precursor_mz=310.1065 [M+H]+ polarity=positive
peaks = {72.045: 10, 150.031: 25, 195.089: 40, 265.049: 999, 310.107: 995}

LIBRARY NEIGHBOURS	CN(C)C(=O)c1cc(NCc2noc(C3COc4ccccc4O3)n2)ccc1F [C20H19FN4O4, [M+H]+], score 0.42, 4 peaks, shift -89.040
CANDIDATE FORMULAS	C13H15F4NO3 (+1.4 ppm), C9H14F3N7S (+2.8 ppm), C10H19F4NO3S (-9.6 ppm); 46 CHNOPSFCl formulas within 10 ppm
FORMULA	C13H15F4NO3
FRAGMENTS	265.049 C11H9F4O3+, 195.089 C10H13NO3+
GROUPS	amide, methoxy, benzene ring
SMILES	COc1ccc(OCC(F)(F)C(F)F)c(C(=O)N(C)C)c1
INSTRUMENT	Bruker timsTOF Pro 2
COLLISION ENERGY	20 eV
CCS	160.6
